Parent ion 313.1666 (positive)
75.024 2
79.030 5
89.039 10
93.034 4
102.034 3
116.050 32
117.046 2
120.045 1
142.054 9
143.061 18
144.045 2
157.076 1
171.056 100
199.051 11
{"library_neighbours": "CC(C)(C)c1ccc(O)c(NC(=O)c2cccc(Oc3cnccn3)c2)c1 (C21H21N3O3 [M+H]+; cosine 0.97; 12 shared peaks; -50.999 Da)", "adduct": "[M+H]+", "neutral_mass": "312.1586", "candidate_formulas": "C8H22FN8O2P (+1.9 ppm), C17H20N4O2 (+2.2 ppm), C17H28OS2 (+3.7 ppm), C9H24N6O4S (+4.3 ppm), C10H25N4O5P (+9.8 ppm); 31 CHNOPSFCl formulas within 10 ppm", "formula": "C17H20N4O2", "fragments": "199.051 C11H7N2O2+; 171.056 C10H7N2O+; 143.061 C9H7N2+; 142.054 C9H6N2+; 116.050 C8H6N+; 93.034 C6H5O+; 89.039 C7H5+; 79.030 C4H3N2+", "groups": "amide, secondary amine, benzene ring, pyrrolidine", "smiles": "CNCC1CCCN1C(=O)c1cccc(Oc2cnccn2)c1", "instrument": "Bruker timsTOF Pro 2", "collision_energy": "60 eV", "ccs": "181.4"}
